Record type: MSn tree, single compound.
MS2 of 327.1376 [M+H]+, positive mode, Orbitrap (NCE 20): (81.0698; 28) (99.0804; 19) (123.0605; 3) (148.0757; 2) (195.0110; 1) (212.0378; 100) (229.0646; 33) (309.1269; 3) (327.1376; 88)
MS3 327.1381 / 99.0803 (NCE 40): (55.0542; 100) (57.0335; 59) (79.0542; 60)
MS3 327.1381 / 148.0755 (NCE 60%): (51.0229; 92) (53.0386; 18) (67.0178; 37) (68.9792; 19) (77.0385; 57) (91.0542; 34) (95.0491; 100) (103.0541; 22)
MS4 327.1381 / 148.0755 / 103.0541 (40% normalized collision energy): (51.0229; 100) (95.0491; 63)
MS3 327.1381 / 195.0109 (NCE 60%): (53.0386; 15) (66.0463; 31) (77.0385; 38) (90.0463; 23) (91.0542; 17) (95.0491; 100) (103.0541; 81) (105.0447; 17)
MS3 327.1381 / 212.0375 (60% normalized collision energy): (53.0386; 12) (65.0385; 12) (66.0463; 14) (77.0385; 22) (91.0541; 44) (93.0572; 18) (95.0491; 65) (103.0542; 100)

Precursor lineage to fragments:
C15H23N2O4S+, minus C9H12N2O3S gives C6H11O+
C15H23N2O4S+, minus C6H13NO3S gives C9H10NO+, minus CH3NO gives C8H7+
C15H23N2O4S+, minus C6H16N2O gives C9H7O3S+
C15H23N2O4S+, minus C6H13NO gives C9H10NO3S+
{"formula": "C15H22N2O4S", "smiles": "C1CCC(NC(=O)c2cc(C)c(C)c(S(N)(=O)=O)c2)CCO1"}
